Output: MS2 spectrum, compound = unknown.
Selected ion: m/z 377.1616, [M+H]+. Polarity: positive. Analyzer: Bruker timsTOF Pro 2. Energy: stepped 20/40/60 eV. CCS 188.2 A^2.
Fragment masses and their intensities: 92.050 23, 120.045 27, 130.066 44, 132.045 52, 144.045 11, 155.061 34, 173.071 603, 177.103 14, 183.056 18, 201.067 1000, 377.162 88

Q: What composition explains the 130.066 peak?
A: C9H8N+
Q: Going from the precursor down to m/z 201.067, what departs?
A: C10H12N2O
Q: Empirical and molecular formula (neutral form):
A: C21H20N4O3
Q: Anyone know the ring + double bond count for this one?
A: 14
Q: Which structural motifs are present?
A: amide, nitrile, benzene ring, pyrimidine
Q: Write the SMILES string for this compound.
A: N#CCCCOc1cccc(NC(=O)CCc2nc3ccccc3c(=O)[nH]2)c1
Q: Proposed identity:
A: N-[3-(3-cyanopropoxy)phenyl]-3-(4-oxo-3,4-dihydroquinazolin-2-yl)propanamide
